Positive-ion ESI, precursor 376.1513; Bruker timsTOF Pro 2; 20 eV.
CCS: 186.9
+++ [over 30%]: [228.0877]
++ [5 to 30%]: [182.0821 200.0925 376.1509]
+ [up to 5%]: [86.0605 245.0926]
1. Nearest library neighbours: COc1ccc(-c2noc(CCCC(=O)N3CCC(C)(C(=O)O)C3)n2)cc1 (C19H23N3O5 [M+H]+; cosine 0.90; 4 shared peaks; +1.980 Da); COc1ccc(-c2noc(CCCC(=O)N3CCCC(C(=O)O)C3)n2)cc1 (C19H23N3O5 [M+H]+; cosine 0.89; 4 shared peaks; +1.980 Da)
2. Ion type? [M+H]+
3. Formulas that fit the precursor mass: C18H21N3O6 (+2.6 ppm), C14H25F4N3S2 (+3.8 ppm), C12H30N3O4PS2 (+6.6 ppm), C12H26FN3O7S (-9.4 ppm); 90 CHNOPSFCl formulas within 10 ppm
4. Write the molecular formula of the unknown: C18H21N3O6
5. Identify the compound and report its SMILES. C1COC(C(=O)O)CN1C(=O)CCCc1nc(-c2ccc(OC)cc2)no1
